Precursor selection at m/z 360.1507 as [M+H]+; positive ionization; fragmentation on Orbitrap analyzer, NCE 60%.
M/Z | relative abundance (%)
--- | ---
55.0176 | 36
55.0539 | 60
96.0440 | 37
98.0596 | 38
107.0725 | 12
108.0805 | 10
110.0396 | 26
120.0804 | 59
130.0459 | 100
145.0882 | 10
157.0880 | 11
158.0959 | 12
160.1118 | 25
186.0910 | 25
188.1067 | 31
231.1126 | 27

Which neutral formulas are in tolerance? C19H19F2N3O2 (-3.1 ppm), C25H17N3 (+3.3 ppm), C11H20F3N5O5 (+4.9 ppm); 37 CHNOPSFCl formulas within 5 ppm. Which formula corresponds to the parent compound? C19H19F2N3O2. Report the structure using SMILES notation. Cc1ccc(N2CC(CNC(=O)Nc3c(F)cccc3F)CC2=O)cc1.
